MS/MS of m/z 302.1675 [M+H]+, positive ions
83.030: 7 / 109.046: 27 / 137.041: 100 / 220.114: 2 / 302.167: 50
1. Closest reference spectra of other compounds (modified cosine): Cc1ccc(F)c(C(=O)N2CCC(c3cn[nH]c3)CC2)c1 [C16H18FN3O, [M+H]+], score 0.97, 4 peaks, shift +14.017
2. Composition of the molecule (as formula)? C17H20FN3O
3. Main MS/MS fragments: 137.041 C8H6FO+; 109.046 C7H6F+
4. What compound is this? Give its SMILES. Cc1ccc(F)c(C(=O)N2CCC(c3cnn(C)c3)CC2)c1
5. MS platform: Bruker timsTOF Pro 2
6. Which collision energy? stepped 20/40/60 eV
7. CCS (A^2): 174.4
